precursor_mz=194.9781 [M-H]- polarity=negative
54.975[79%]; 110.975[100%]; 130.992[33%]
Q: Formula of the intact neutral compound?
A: C5H3ClF2N2O2
Q: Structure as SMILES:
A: c1c(Cl)c(C(=O)O)nn1C(F)F
Q: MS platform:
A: Orbitrap ID-X, MSn scans merged into one pseudo-MS2
Q: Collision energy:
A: merged NCE 15/20/40/60
